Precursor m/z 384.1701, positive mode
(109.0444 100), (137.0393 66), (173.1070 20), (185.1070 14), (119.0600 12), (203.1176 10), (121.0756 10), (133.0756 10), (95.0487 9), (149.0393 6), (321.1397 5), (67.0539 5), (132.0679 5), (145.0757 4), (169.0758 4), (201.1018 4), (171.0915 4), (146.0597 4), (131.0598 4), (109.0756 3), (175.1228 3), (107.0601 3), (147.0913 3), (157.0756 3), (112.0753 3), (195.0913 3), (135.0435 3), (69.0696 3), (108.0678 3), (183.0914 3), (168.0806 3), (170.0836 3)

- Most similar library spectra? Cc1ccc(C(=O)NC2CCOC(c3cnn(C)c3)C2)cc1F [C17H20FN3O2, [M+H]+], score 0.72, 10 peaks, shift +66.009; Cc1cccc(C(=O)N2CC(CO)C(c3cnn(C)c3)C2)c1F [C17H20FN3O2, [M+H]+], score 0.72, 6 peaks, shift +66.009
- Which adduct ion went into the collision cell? [M+H]+
- Candidate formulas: C9H19F6N9O (+3.0 ppm), C21H22FN3O3 (-4.4 ppm), C16H28ClF2N3OS (+4.8 ppm); 43 CHNOPSFCl formulas within 5 ppm
- Predicted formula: C21H22FN3O3
- Diagnostic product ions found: 109.0444 = fluorobenzyl
- Unsaturation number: 12
- Translate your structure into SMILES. NC(=O)C1CCN(c2ccccc2NC(=O)C2Cc3cc(F)ccc3O2)CC1
- Which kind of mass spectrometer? Orbitrap ID-X
- Which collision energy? 60% (normalized)
